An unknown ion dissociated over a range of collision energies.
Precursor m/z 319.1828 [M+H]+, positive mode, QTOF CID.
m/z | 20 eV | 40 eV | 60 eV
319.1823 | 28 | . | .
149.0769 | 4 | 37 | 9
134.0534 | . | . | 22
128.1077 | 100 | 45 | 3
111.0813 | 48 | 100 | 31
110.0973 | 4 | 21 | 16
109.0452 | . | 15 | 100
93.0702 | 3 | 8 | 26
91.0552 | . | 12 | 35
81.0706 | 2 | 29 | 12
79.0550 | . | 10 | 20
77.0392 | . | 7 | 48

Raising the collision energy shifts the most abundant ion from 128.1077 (C7H14NO+) to 109.0452 (C7H6F+).
Top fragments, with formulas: 149.0769 C10H10F+, 134.0534 C9H7F+, 128.1077 C7H14NO+, 111.0813 C7H11O+, 110.0973 C7H12N+, 109.0452 C7H6F+, 93.0702 C7H9+, 81.0706 C6H9+. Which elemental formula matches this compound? C18H23FN2O2. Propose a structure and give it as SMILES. O=C(NC1CC(c2ccccc2F)C1)NC1CC12CCOCC2.
